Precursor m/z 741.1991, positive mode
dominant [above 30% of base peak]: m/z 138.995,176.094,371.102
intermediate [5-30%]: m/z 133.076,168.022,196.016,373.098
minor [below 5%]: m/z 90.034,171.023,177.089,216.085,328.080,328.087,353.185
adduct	[2M+H]+
neutral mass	370.0945
formula	C17H15ClN6O2
fragments	371.102 C17H16ClN6O2+, 196.016 C9H7ClNO2+, 168.022 C8H7ClNO+, 138.995 C7H4ClO+, 133.076 C8H9N2+
smiles	Cn1nnnc1-c1cccc(NC(=O)CNC(=O)c2cccc(Cl)c2)c1
instrument	Bruker timsTOF Pro 2
collision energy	stepped 20/40/60 eV
ccs	258.8
